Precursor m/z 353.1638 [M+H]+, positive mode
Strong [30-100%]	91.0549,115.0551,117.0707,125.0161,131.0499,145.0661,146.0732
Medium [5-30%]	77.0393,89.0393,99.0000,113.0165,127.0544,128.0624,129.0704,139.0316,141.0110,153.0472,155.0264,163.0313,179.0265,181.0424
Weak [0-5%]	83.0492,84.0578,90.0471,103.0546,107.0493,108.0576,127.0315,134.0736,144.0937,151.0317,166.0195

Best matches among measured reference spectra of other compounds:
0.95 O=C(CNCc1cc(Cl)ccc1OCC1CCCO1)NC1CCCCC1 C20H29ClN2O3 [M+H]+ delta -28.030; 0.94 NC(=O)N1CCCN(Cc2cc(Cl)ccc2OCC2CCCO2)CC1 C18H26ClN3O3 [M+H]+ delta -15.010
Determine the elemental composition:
C18H25ClN2O3
Product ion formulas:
155.0264 C8H8ClO+, 145.0661 C10H9O+, 131.0499 C9H7O+, 125.0161 C7H6Cl+, 91.0549 C7H7+
Key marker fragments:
125.0161 = chlorobenzyl, 91.0549 = benzyl/tropylium, 77.0393 = phenyl
What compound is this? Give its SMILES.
c1cc(OCC2CCCO2)c(CN2CCCN(C)C(=O)C2)cc1Cl
Instrument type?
Bruker timsTOF Pro 2
CE:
60 eV
Collision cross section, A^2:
178.5
